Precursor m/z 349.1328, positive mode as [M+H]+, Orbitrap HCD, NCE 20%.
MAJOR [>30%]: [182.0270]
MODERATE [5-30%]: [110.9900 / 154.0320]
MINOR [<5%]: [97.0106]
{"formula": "C16H20N4O3S", "smiles": "Cc1noc(C2CCN(C(=O)CN(C)C(=O)c3cccs3)CC2)n1"}
